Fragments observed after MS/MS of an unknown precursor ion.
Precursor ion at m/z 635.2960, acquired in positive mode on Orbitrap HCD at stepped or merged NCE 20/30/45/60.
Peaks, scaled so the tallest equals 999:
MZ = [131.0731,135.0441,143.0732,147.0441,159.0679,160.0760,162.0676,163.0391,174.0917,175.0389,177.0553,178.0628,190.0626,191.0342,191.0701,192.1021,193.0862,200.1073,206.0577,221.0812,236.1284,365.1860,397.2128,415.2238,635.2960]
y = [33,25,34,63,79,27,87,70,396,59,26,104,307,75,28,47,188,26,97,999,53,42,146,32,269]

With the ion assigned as [M+H]+, the free molecule has mass 635.2960 - 1.0073 = 634.2887.
With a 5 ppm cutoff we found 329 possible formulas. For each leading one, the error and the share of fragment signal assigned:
C30H49Cl2FN4O3S +0.1 ppm, 99%
C33H44F2N2O6S -0.1 ppm, 99%
C31H46F4N2O3S2 +0.2 ppm, 99%
C35H42N2O9 -0.5 ppm, 100%
C31H38F4N6O4 -0.5 ppm, 100%
Rather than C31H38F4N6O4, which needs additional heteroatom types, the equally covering C35H42N2O9 is selected (-0.5 ppm, RDBE 16).
Fragment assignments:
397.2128 C23H29N2O4+, loss of C12H14O5
221.0812 C12H13O4+, loss of C23H30N2O5
193.0862 C11H13O3+, loss of C24H30N2O6
190.0626 C11H10O3+, loss of C24H33N2O6
174.0917 C11H12NO+, loss of C24H31NO8
Biosynthetic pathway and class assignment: Alkaloids / Tryptophan alkaloids / Yohimbine-like alkaloids
Identified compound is rescinnamine; C35H42N2O9; COC(=O)C1C2CC3c4[nH]c5cc(OC)ccc5c4CCN3CC2CC(OC(=O)C=Cc2cc(OC)c(OC)c(OC)c2)C1OC
